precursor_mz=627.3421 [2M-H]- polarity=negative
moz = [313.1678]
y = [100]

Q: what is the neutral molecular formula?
C17H22N4O2
Instrument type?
Bruker timsTOF Pro 2
Collision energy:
40 eV
Collision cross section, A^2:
244.9
